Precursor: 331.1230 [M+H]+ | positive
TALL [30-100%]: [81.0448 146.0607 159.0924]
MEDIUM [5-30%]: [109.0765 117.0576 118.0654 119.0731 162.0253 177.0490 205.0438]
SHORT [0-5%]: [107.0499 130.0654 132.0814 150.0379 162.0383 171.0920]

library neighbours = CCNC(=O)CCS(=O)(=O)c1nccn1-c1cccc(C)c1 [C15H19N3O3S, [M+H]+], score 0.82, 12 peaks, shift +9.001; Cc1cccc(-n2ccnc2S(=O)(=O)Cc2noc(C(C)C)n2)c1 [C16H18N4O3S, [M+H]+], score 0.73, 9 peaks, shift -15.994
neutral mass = 330.1150
formula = C16H18N4O2S
smiles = Cc1cccc(-n2ccnc2S(=O)(=O)CCCc2cn[nH]c2)c1
instrument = Bruker timsTOF Pro 2
collision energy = 40 eV
ccs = 170.8
